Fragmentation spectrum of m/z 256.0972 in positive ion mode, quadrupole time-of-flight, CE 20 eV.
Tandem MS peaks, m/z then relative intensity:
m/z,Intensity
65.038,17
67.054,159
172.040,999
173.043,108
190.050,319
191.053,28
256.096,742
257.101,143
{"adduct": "[M+H-CH3OH]+", "formula": "C16H17NO4", "groups": "ester; methoxy; benzene ring", "smiles": "COC1CCCC1OC(=O)c1ccc(-c2cnco2)cc1"}
